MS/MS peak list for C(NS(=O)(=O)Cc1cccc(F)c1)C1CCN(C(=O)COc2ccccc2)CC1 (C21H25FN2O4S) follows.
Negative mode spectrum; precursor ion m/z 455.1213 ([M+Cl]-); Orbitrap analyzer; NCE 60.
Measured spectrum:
(63.9618, 0.808) O2S-; (64.9696, 0.901) HO2S-; (91.9805, 0.443) CH2NO2S-; (93.0339, 0.209); (111.0920, 0.380); (175.0537, 1.000)
